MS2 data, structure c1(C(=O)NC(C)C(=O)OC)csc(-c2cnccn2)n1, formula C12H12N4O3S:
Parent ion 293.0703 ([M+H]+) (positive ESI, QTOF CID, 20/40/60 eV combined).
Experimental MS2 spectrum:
Strong (above 30% of base peak): 233.0497 [C10H9N4OS+],190.0076 [C8H4N3OS+]
Medium (5-30%): 192.0048,162.0127 [C7H4N3S+],135.0019 [C6H3N2S+],123.0020 [C5H3N2S+],79.0293 [C4H3N2+]
Weak (below 5%): 235.0456
